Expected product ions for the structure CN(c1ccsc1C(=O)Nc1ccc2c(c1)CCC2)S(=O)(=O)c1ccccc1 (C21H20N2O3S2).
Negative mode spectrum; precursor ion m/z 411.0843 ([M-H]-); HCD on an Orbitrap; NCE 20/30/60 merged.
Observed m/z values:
STRONG: m/z 141.0014 188.0542
MEDIUM: m/z 56.9799 83.9908 110.9579 115.0547 252.0167 411.0868
WEAK: m/z 63.9622 112.0222 173.0304
